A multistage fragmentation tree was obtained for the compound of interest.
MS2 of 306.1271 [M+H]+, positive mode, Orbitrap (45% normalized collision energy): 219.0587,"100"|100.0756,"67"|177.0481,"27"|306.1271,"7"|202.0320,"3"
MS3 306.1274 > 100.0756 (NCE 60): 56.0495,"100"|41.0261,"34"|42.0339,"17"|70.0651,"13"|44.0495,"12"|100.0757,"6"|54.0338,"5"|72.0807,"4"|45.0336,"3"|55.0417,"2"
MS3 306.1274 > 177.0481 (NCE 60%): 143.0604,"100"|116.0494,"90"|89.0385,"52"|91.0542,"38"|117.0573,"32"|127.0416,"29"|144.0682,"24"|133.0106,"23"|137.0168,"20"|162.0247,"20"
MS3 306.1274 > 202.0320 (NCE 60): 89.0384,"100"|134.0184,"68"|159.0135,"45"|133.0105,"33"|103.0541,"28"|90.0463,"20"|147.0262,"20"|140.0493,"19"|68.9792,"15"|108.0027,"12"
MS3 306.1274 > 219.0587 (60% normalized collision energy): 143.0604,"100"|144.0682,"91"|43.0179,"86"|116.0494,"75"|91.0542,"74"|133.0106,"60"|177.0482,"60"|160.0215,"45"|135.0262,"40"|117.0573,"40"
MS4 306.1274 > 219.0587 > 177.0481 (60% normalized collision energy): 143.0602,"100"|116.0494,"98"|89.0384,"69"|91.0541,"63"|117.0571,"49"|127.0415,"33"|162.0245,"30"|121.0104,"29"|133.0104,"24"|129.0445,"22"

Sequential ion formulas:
C15H20N3O2S+ -(C10H10N2OS)-> C5H10NO+
C15H20N3O2S+ -(C6H11NO2)-> C9H9N2S+
C15H20N3O2S+ -(C4H12N2O)-> C11H8NOS+
C15H20N3O2S+ -(C4H9NO)-> C11H11N2OS+ -(C2H2O)-> C9H9N2S+
Suggest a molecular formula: C15H19N3O2S. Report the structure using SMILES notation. c12nc(CN3CCOCC3)[nH]c(=O)c1c1c(s2)CCCC1.
